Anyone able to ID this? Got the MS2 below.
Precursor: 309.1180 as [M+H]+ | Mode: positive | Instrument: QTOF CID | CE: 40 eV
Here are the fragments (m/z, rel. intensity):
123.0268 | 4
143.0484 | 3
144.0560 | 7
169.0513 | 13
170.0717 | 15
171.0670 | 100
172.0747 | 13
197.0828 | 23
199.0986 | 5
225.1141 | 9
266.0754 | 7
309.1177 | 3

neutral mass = 308.1096
precursor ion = C17H17N4S+
fragments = 197.0828 C11H9N4+; 171.0670 C9H7N4+; 170.0717 C10H8N3+
formula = C17H16N4S
rdbe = 12
groups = aniline nitrogen, nitrile, pyridine, piperidine, thiophene, imidazole
smiles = N#Cc1c(N2CCC(c3ccsc3)CC2)nc2ccccn12
